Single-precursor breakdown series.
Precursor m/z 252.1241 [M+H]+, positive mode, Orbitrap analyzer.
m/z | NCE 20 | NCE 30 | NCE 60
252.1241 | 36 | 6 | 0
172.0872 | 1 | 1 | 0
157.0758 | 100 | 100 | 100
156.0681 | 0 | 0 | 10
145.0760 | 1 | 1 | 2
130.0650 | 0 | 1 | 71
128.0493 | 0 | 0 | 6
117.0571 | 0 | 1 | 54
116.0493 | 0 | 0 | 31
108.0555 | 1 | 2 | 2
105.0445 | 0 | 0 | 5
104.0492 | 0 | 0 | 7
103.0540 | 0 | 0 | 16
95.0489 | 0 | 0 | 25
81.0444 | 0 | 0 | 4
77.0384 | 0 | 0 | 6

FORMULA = C14H13N5
SMILES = c1ccc(-n2ccc(CNc3cnccn3)n2)cc1
